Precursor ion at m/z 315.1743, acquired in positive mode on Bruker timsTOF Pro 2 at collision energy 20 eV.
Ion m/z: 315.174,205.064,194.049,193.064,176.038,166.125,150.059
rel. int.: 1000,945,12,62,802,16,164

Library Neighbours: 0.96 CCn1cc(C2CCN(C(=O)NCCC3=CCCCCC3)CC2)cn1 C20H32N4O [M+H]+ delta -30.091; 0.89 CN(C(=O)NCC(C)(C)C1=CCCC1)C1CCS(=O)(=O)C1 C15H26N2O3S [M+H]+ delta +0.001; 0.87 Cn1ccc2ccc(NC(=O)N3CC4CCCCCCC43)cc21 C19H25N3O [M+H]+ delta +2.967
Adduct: [M+H]+
Neutral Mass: 314.1664
Formula: C15H26N2O3S
Fragments: 205.064 C7H13N2O3S+, 193.064 C6H13N2O3S+, 176.038 C6H10NO3S+, 150.059 C5H12NO2S+
Smiles: CS(=O)(=O)C1CCN(C(=O)NCCC2=CCCCCC2)C1
